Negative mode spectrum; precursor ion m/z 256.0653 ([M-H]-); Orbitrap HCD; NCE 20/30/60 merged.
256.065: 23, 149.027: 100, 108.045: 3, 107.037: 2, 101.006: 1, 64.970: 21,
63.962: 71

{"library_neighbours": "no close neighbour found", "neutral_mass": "257.0722", "formula": "C11H15NO4S", "smiles": "O=S(=O)(CC1CCCO1)Nc1ccccc1O"}
